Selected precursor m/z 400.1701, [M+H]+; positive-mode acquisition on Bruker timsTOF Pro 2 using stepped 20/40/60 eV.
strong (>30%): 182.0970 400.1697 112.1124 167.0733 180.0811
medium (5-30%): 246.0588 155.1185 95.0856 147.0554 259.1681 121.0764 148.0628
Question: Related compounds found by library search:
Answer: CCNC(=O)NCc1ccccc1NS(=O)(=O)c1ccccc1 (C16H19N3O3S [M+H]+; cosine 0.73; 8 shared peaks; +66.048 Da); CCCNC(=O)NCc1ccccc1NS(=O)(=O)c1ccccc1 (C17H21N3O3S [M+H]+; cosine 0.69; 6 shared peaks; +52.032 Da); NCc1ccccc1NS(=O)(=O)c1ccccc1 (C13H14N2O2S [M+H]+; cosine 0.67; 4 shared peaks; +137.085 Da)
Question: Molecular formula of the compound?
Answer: C21H25N3O3S
Question: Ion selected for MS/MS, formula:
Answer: C21H26N3O3S+
Question: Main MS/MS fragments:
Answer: 246.0588 C13H12NO2S+, 155.1185 C8H15N2O+, 112.1124 C7H14N+
Question: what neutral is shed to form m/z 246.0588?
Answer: C8H14N2O
Question: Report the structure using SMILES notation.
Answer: O=C(NCc1ccccc1NS(=O)(=O)c1ccccc1)N1CC(CC2CC2)C1
